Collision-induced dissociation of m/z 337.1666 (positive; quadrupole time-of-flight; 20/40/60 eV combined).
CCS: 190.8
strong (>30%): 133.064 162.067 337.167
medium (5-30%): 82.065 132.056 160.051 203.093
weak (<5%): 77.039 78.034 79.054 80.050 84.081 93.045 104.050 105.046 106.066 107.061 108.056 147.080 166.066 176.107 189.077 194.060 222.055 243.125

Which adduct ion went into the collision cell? [M+H]+
Formula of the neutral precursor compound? C19H20N4O2
Structure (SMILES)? Cc1[nH]nc2ncc(C(=O)N3CCC(Oc4ccccc4)CC3)cc12
